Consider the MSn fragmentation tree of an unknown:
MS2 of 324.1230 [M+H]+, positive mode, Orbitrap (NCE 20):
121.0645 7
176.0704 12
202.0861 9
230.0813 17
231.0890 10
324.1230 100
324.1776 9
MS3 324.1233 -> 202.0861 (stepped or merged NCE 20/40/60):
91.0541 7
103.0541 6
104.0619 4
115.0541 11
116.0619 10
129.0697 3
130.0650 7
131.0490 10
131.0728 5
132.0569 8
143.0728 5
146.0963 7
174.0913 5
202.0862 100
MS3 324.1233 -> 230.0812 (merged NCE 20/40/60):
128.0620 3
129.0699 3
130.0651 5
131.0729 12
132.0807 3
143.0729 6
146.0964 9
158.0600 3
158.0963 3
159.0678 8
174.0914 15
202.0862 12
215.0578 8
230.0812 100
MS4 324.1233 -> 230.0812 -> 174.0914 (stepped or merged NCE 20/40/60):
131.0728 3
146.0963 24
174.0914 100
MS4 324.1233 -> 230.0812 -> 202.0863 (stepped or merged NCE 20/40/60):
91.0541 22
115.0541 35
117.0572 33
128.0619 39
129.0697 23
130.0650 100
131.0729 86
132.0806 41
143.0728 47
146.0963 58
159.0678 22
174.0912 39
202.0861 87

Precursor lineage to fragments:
C19H18NO4+ -(C7H6O2)-> C12H12NO2+
C19H18NO4+ -(C6H6O)-> C13H12NO3+ -(C2O2)-> C11H12NO+
C19H18NO4+ -(C6H6O)-> C13H12NO3+ -(CO)-> C12H12NO2+
1. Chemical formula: C19H17NO4
2. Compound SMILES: Cc1cc(=O)oc2cc(NC(=O)C(C)Oc3ccccc3)ccc12
